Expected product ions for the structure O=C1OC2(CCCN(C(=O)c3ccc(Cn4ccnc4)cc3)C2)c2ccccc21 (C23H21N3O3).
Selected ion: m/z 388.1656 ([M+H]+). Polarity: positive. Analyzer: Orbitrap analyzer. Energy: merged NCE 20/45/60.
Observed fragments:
mz = 90.046, 91.054, 117.070, 118.041, 119.049, 133.028, 135.044, 145.065, 173.060, 184.076, 185.071, 202.086, 274.123, 292.133, 302.118, 320.128, 338.138, 388.165
Abundance = 4, 51, 3, 21, 6, 2, 21, 3, 28, 8, 3, 16, 5, 23, 7, 14, 22, 100
annotation = C7H6+, C7H7+, C9H9+, -, C8H7O+, C8H5O2+, C8H7O2+, C10H9O+, C11H9O2+, C12H10NO+, C11H9N2O+, C12H12NO2+, C19H16NO+, C19H18NO2+, C20H16NO2+, C20H18NO3+, -, C23H22N3O3+
